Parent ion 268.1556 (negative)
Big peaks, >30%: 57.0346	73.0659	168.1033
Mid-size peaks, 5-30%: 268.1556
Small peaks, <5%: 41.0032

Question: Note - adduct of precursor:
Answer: [M-H]-
Question: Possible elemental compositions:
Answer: C14H23NO4 (+0.6 ppm), C12H25F2NOS (+1.4 ppm), C7H23N7O2S (-1.9 ppm), C15H19N5 (-4.3 ppm); 7 CHNOPSFCl formulas within 5 ppm
Question: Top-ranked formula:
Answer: C14H23NO4
Question: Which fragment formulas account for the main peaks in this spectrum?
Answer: 168.1033 C9H14NO2-; 73.0659 C4H9O-; 57.0346 C3H5O-
Question: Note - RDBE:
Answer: 4
Question: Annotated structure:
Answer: CC(C)(C)OC(=O)N1CC(C(=O)O)C2(CCCC2)C1
Question: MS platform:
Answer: Orbitrap ID-X
Question: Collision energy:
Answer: NCE 45
